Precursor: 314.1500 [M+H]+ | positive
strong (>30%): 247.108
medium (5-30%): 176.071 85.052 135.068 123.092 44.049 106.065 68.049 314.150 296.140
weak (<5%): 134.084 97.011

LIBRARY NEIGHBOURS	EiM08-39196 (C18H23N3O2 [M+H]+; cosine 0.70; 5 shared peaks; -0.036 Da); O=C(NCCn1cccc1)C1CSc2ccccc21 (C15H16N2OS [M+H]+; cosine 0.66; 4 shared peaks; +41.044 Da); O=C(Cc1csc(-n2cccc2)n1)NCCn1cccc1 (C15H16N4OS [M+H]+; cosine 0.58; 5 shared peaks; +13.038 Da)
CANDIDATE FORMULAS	C17H19N3O3 (+0.3 ppm), C10H25ClN5O2P (-2.3 ppm), C9H23N5O5S (+2.3 ppm), C12H19F4N3O2 (+4.4 ppm); 17 CHNOPSFCl formulas within 5 ppm
FORMULA	C17H19N3O3
FRAGMENTS	247.108 C13H15N2O3+, 176.071 C10H10NO2+, 85.052 C4H7NO+
SMILES	O=C(COc1ccc2c(c1)NC(=O)CC2)NCCn1cccc1
INSTRUMENT	Orbitrap ID-X
COLLISION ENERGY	NCE 30
